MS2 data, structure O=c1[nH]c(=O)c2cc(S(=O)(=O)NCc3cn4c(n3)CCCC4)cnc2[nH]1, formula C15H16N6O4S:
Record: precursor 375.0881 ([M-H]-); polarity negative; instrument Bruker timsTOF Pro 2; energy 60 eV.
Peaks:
{"masses": [197.998,182.988,176.034,165.984,161.023,134.036,133.028,132.020,121.040,119.025,91.030,77.966], "heights": [53,3,5,4,100,26,11,8,3,8,9,6]}
